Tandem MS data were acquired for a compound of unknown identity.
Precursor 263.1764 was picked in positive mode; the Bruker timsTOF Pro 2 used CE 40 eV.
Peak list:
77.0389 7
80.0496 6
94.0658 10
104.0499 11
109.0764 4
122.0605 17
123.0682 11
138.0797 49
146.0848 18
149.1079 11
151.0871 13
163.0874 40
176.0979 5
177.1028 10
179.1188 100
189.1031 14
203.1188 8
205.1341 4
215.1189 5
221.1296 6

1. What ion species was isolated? [M+H]+
2. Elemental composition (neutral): C15H22N2O2
3. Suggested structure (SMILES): Cc1cc(CO)cc(N2CC(C)OC(C3CC3)C2)n1
